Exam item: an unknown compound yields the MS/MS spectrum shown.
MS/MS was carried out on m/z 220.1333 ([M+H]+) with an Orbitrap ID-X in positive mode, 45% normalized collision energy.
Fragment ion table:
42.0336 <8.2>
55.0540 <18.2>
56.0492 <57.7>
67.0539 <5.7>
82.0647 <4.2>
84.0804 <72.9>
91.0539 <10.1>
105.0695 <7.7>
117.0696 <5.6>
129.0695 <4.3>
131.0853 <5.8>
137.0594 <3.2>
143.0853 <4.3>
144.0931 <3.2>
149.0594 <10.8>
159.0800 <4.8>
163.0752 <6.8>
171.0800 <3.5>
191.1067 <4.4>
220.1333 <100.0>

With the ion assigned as [M+H]+, the free molecule has mass 220.1333 - 1.0073 = 219.1260.
Candidates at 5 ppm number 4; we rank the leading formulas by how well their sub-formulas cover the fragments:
C13H17NO2 +0.4 ppm, 99%
C6H17N7S -2.7 ppm, 74%
C8H18ClN5 +4.3 ppm, 69%
C10H18FNO3 -4.8 ppm, 69%
Since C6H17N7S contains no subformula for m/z 149.0594, and C13H17NO2 yields C9H9O2+, the latter is preferred.
Most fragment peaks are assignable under C13H17NO2, so it is kept (+0.4 ppm, RDBE 6).
Assign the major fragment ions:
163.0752 C10H11O2+, loss of C3H7N
149.0594 C9H9O2+, loss of C4H9N
131.0853 C10H11+, loss of C3H7NO2
105.0695 C8H9+, loss of C5H9NO2
91.0539 C7H7+, loss of C6H11NO2; benzyl/tropylium
84.0804 C5H10N+, loss of C8H8O2; tetrahydropyridinium (piperidine type)
56.0492 C3H6N+, loss of C10H12O2
55.0540 C4H7+, loss of C9H11NO2
42.0336 C2H4N+, loss of C11H14O2
Portions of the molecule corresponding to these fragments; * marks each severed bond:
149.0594 *C(*)c1ccc(C(=O)OC)cc1
84.0804 *C1CCNCC1
What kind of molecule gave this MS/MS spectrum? Organoheterocyclic compounds / Piperidines
Everything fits COC(=O)c1ccc(C2CCNCC2)cc1, a C13H17NO2 molecule.
Isomers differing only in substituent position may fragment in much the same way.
